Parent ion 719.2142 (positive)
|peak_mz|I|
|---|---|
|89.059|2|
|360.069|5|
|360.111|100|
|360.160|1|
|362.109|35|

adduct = [2M+H]+
formula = C18H18ClN3O3
fragments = 360.111 C18H19ClN3O3+
rdbe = 11
smiles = O=C1CCCC(CNC(=O)c2ccc(Oc3ccncc3)c(Cl)c2)N1
name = 3-chloro-N-{[(2R)-6-oxopiperidin-2-yl]methyl}-4-(pyridin-4-yloxy)benzamide
instrument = Bruker timsTOF Pro 2
collision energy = 40 eV
ccs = 255.4
